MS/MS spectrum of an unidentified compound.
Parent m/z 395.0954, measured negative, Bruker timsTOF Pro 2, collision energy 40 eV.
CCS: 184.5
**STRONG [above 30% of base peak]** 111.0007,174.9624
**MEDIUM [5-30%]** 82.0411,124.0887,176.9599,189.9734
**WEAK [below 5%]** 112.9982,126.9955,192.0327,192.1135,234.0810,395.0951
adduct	[M-H]-
formula	C17H21ClN4O3S
groups	amide, sulfonamide, benzene ring, pyrrolidine, pyrazole, aryl chloride
smiles	CC(C)n1nccc1NC(=O)C1CCCN1S(=O)(=O)c1ccc(Cl)cc1
